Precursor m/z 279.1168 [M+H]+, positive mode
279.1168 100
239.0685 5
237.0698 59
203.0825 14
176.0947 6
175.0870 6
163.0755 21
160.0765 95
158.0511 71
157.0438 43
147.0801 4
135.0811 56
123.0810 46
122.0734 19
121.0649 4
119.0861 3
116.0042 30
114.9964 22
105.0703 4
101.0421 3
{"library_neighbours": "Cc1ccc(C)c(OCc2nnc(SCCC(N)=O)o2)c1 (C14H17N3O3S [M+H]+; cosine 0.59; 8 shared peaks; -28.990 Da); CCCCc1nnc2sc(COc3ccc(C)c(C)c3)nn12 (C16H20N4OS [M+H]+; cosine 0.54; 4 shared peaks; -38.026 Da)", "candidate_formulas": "C11H19FN2O3S (-1.9 ppm), C14H18N2O2S (+2.2 ppm), C6H14F4N6O2 (-6.9 ppm), C11H22N2O2S2 (-9.9 ppm); 28 CHNOPSFCl formulas within 10 ppm", "formula": "C14H18N2O2S", "fragments": "237.0698 C11H13N2O2S+; 158.0511 C6H10N2OS+; 157.0438 C6H9N2OS+; 135.0811 C9H11O+; 123.0810 C8H11O+", "smiles": "n1nc(COc2cc(C)ccc2C)oc1SCCC", "name": "2-[(2,5-dimethylphenoxy)methyl]-5-(propylsulfanyl)-1,3,4-oxadiazole", "instrument": "Bruker timsTOF Pro 2", "collision_energy": "20 eV", "ccs": "166.0"}
